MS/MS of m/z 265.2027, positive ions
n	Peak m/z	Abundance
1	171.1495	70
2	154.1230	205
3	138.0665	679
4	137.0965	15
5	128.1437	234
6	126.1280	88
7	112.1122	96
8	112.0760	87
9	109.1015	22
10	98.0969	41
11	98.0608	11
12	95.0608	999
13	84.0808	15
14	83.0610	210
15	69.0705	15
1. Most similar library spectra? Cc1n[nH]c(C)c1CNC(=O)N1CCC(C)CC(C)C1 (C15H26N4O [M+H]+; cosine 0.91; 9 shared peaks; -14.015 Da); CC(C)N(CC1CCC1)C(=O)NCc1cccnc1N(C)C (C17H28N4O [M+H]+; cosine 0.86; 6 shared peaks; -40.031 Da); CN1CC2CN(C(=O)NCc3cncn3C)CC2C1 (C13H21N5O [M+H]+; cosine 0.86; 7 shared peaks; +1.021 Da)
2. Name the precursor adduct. [M+H]+
3. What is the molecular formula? C14H24N4O
4. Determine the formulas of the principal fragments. 154.1230 C9H16NO+; 138.0665 C6H8N3O+; 128.1437 C8H18N+; 95.0608 C5H7N2+; 83.0610 C4H7N2+
5. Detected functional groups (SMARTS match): urea, piperidine, pyrazole
6. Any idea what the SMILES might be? N(Cc1c[nH]nc1C)C(=O)N1CCC(C(C)C)CC1
7. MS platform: Bruker timsTOF Pro 2
8. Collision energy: 40 eV
9. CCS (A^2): 174.9
